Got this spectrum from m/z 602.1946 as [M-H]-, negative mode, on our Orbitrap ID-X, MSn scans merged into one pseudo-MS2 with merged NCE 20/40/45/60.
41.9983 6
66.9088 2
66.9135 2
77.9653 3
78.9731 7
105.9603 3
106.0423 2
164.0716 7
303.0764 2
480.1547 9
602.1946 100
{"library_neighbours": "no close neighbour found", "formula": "C32H33N3O7S", "precursor_ion": "C32H32N3O7S-", "class": "Quinolines and derivatives / Pyrroloquinolines", "groups": "amide, lactam, methoxy, sulfonamide, benzene ring, pyridine", "smiles": "CCOc1c2c(c(OCC)c3ncccc13)CN(c1ccc(CS(=O)(=O)NC(=O)Cc3ccccc3OC)cc1C)C2=O"}
